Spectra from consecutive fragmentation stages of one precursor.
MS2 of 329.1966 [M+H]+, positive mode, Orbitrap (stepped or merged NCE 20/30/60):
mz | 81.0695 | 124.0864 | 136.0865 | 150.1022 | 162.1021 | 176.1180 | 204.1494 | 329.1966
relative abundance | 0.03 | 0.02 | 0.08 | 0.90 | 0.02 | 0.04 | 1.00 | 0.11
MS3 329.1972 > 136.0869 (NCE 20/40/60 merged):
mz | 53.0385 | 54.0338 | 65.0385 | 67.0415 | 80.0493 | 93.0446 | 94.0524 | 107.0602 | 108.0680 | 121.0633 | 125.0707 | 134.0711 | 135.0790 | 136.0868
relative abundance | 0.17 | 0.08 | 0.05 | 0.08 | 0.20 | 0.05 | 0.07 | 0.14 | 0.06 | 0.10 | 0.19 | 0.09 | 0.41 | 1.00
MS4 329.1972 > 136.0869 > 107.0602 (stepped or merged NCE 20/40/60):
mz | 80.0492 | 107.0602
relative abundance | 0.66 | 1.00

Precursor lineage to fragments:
C18H25N4O2+ -(C11H15NO2)-> C7H10N3+ -(CH3N)-> C6H7N2+
What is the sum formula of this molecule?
C18H24N4O2
Annotation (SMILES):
C1CC(COc2cccc(OC)n2)CN(c2ncc(CC)cn2)C1
